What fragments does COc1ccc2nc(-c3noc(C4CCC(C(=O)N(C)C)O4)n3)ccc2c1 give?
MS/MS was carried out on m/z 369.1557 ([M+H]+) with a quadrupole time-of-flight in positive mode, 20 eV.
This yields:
strong (>30%): 114.0916 [C6H12NO+] 142.0867 [C7H12NO2+] 369.1561 [C19H21N4O4+]
medium (5-30%): 200.0822 [C11H10N3O+]
weak (<5%): 296.1035 [C16H14N3O3+]
